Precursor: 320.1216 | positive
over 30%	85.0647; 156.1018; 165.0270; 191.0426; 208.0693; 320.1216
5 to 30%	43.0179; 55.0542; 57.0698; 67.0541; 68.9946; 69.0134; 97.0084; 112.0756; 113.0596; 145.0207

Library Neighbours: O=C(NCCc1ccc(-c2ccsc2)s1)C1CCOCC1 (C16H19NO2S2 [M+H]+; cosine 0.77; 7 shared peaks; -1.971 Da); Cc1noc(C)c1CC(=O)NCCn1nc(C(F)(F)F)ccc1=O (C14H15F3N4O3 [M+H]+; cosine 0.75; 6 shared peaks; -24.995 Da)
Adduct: [M+H]+
Neutral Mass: 319.1144
Formula: C13H16F3N3O3
Rdbe: 6
Smiles: O=C(NCCn1nc(C(F)(F)F)ccc1=O)C1CCOCC1
Instrument: Orbitrap ID-X, MSn scans merged into one pseudo-MS2
Collision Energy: stepped or merged NCE 20/30/40/60
